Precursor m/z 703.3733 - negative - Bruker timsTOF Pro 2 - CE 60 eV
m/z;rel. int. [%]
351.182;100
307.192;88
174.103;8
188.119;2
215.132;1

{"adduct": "[2M-H]-", "formula": "C20H24N4O2", "fragments": "351.182 C20H23N4O2-; 174.103 C10H12N3-", "smiles": "C1CC1C1CN(Cc2cccc(C(=O)O)c2)CC1c1nc(C2CC2)n[nH]1", "name": "3-{[(3R,4R)-3-cyclopropyl-4-(3-cyclopropyl-1H-1,2,4-triazol-5-yl)pyrrolidin-1-yl]methyl}benzoic acid"}
